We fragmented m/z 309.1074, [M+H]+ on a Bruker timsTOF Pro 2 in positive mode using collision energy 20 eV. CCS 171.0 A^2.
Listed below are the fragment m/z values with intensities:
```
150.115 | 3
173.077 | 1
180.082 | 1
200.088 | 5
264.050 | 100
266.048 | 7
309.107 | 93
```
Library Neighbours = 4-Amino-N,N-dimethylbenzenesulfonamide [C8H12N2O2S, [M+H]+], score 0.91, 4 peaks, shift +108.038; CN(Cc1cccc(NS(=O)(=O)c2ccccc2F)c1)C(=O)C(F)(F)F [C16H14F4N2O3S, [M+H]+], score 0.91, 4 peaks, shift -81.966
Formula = C15H17FN2O2S
Fragments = 264.050 C13H11FNO2S+, 150.115 C9H14N2+
Neutral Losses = C2H7N (dimethylamine or ethylamine) to 264.050
Smiles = CN(C)Cc1cccc(NS(=O)(=O)c2cccc(F)c2)c1
